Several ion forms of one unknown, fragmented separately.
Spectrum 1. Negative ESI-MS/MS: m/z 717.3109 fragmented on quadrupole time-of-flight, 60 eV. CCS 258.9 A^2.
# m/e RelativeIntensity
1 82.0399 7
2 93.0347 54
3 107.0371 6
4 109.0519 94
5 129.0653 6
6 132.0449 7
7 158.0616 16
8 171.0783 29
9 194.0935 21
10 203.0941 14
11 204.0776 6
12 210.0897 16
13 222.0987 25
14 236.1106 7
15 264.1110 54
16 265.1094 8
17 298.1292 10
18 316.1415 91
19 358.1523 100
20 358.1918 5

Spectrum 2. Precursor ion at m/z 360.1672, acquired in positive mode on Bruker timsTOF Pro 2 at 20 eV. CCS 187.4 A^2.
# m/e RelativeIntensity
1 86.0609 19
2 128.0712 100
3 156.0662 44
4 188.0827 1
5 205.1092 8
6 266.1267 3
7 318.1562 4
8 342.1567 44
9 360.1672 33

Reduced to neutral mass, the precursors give 359.1591 from 717.3109 as [2M-H]-, 359.1599 from 360.1672 as [M+H]+.
Best-fit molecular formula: C17H21N5O4. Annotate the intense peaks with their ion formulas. from the [M+H]+ precursor, 342.1567 C17H20N5O3+; 205.1092 C10H13N4O+; 156.0662 C7H10NO3+; 128.0712 C6H10NO2+; 86.0609 C4H8NO+. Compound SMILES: CC(=O)N1CC(O)CC1C(=O)NCc1nc(COc2ccccc2)n[nH]1.
